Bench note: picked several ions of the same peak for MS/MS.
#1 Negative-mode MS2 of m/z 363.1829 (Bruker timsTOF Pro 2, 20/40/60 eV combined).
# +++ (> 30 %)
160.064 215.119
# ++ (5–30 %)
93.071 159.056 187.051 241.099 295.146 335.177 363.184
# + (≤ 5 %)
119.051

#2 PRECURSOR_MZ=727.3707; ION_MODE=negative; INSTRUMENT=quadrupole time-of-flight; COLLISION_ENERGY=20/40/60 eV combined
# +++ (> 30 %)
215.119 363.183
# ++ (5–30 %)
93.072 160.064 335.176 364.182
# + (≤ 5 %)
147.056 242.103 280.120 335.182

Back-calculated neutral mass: 364.1902 from 363.1829 as [M-H]-, 364.1890 from 727.3707 as [2M-H]-.
{"formula": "C21H24N4O2", "fragments": "from the [M-H]- precursor, 335.177 C21H23N2O2-, 241.099 C14H13N2O2-, 215.119 C13H15N2O-, 187.051 C10H7N2O2-, 160.064 C9H8N2O-", "smiles": "C#CCCC1(CCC(=O)Nc2ccc3c(c2)CCC(=O)N3CC2CC2)N=N1"}
